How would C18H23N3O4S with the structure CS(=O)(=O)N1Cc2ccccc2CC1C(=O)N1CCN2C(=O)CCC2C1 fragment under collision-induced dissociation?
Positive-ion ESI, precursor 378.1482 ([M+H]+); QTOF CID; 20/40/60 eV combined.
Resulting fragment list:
ABUNDANT (30-100%) | 130.0656 [C9H8N+] / 210.0593 [C10H12NO2S+] / 378.1487 [C18H24N3O4S+]
LESS ABUNDANT (5-30%) | 132.0810 [C9H10N+] / 141.1028 [C7H13N2O+]
LOW ABUNDANCE (0-5%) | 103.0543 [C8H7+] / 169.0978 [C8H13N2O2+] / 212.0568 / 247.0750
CCS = 178.8
